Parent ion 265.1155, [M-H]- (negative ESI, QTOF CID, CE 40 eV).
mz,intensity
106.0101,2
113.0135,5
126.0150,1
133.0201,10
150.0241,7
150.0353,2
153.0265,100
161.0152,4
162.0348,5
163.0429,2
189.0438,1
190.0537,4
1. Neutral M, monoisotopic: 266.1231
2. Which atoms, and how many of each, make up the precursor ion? C14H15F2N2O-
3. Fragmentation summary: 153.0265 C7H3F2N2-; 133.0201 C7H2FN2-; 113.0135 C7HN2-
4. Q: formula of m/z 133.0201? C7H2FN2-
5. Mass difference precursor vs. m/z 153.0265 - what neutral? C7H12O
6. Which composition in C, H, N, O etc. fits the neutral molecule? C14H16F2N2O
7. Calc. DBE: 7
8. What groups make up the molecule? alcohol; aniline nitrogen; nitrile; benzene ring; aryl fluoride
9. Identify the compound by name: 3,5-difluoro-4-{[2-(hydroxymethyl)-2-methylcyclopentyl]amino}benzonitrile
10. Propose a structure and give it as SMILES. CC1(CO)CCCC1Nc1c(F)cc(C#N)cc1F
